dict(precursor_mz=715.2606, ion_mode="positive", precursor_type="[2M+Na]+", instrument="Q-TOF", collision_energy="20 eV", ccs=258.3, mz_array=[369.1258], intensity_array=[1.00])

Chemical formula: C18H22N2O3S. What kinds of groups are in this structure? amide, sulfone, benzene ring, pyridine. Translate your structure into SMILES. c1(CC)cnccc1C(=O)NC(C)CS(=O)(=O)c1ccc(C)cc1.
